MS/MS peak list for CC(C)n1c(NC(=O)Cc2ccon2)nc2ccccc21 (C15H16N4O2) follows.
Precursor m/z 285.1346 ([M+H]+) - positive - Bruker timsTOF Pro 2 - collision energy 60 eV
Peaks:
82.0296/0.06 (C4H4NO+),92.0502/0.36,105.0454/0.14,107.0610/0.08,
117.0455/0.09 (C7H5N2+),132.0561/0.30 (C7H6N3+),134.0718/1.00 (C7H8N3+),160.0509/0.65 (C8H6N3O+)
